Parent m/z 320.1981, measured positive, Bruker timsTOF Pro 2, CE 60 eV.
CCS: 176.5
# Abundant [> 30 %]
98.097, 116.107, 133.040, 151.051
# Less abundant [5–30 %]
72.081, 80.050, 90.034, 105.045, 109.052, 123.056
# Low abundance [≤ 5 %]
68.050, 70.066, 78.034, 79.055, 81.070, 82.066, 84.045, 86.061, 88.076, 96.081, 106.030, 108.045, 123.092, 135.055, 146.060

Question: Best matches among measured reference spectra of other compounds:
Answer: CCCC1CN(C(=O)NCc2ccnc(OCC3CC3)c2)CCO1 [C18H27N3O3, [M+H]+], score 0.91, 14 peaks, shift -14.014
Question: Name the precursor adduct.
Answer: [M+H]+
Question: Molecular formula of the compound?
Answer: C17H25N3O3
Question: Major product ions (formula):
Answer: 151.051 C7H7N2O2+; 133.040 C7H5N2O+; 98.097 C6H12N+
Question: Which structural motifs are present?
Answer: urea, pyridine
Question: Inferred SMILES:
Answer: CC1CN(C(=O)NCc2ccnc(OCC3CC3)c2)CCCO1
Question: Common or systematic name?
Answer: N-{[2-(cyclopropylmethoxy)pyridin-4-yl]methyl}-2-methyl-1,4-oxazepane-4-carboxamide
